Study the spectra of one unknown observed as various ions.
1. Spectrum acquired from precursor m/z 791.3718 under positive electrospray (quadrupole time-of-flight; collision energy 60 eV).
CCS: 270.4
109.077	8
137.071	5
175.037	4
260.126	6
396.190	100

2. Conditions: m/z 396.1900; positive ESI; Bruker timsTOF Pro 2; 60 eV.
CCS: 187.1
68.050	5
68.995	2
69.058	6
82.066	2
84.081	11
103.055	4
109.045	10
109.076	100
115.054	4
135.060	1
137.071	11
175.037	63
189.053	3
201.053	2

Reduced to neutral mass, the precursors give 395.1823 from 791.3718 as [2M+H]+, 395.1827 from 396.1900 as [M+H]+.
Q: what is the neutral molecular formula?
C20H24F3N3O2
For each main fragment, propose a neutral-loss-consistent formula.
from the [2M+H]+ precursor, 396.190 C20H25F3N3O2+, 260.126 C13H17F3NO+, 175.037 C8H6F3O+, 137.071 C7H9N2O+
Putative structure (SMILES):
Cc1n[nH]c(C)c1CC(=O)N1CCCC1(C)Cc1ccc(OC(F)(F)F)cc1
